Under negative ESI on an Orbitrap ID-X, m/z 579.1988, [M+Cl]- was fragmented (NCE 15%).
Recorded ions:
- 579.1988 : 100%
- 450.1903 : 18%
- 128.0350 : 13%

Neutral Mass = 544.2308
Precursor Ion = C29H36ClO10-
Fragments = 450.1903 C23H30O9-
Formula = C29H36O10
Smiles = CC(=O)OC12COC1CC(O)C1(C)C(=O)C(O)C3=C(C)C(O)CC(O)(C(OC(=O)c4ccccc4)C21)C3(C)C
Name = 10-Deacetylbaccatin III
